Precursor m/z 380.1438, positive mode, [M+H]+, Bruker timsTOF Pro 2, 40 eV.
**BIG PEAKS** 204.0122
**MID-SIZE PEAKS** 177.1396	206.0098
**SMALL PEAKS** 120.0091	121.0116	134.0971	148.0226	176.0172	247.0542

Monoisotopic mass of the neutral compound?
379.1354
Deduce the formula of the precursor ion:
C21H22N3O2S+
What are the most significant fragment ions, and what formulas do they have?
204.0122 C10H6NO2S+, 177.1396 C11H17N2+
Can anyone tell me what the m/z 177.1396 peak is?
C11H17N2+
Loss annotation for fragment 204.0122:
C11H16N2
Assigned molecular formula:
C21H21N3O2S
What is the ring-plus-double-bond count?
13
Notes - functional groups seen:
amide; aniline nitrogen; benzene ring; pyridine; piperazine; thiophene
Identify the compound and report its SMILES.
Cc1cccc(N2CCN(C(=O)c3ccc(-c4cccs4)[nH]c3=O)CC2)c1
